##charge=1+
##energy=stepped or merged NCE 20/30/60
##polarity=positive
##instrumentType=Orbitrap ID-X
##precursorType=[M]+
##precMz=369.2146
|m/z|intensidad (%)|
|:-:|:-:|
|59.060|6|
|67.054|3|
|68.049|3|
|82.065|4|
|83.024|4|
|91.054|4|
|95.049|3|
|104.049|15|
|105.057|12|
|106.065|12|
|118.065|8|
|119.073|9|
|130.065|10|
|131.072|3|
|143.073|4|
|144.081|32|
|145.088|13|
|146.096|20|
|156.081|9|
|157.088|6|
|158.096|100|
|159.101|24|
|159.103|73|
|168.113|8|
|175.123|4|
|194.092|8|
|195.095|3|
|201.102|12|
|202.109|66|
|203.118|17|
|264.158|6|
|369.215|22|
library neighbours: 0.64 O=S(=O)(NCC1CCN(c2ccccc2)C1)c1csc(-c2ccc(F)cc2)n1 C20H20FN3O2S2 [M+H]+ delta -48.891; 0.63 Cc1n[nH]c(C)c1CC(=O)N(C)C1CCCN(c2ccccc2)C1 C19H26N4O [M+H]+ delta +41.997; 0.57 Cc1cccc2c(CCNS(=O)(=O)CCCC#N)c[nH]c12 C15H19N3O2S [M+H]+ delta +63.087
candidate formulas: C15H27F4N5O (-0.1 ppm), C20H35NOS2 (-2.3 ppm), C20H27N5O2 (-3.6 ppm), C11H29FN9O2P (-3.9 ppm), C12H29ClFN9O (-4.4 ppm); 17 CHNOPSFCl formulas within 5 ppm
formula: C20H27N5O2
smiles: Cc1noc(C2CCCN(C(=O)NCC3CCN(c4ccccc4)C3)C2)n1
